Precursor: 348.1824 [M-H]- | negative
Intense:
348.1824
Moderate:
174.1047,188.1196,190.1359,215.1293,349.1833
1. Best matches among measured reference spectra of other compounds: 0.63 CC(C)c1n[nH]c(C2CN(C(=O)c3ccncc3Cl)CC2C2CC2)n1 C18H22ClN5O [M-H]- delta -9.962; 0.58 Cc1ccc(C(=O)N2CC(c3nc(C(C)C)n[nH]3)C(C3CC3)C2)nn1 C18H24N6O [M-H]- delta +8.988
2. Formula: C20H23N5O
3. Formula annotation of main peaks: 215.1293 C12H15N4-; 190.1359 C11H16N3-; 188.1196 C11H14N3-; 174.1047 C10H12N3-
4. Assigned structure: CC(C)c1n[nH]c(C2CN(C(=O)c3ccc(C#N)cc3)CC2C2CC2)n1
5. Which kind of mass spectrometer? Bruker timsTOF Pro 2
6. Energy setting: stepped 20/40/60 eV
7. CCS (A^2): 200.8
